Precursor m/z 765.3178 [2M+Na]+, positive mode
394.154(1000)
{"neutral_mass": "371.1645", "formula": "C20H22FN3O3", "instrument": "Bruker timsTOF Pro 2", "collision_energy": "20 eV", "ccs": "269.5"}
